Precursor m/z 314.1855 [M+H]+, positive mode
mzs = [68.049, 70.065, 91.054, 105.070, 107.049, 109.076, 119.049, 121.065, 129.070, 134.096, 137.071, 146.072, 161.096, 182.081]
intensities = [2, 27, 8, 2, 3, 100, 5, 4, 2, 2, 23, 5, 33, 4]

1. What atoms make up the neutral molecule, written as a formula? C18H23N3O2
2. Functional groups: amide, methoxy, benzene ring, pyrrolidine, pyrazole
3. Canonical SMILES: COc1ccc(C2CCCN2C(=O)Cc2c(C)n[nH]c2C)cc1
4. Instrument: Orbitrap ID-X
5. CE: 45% (normalized)
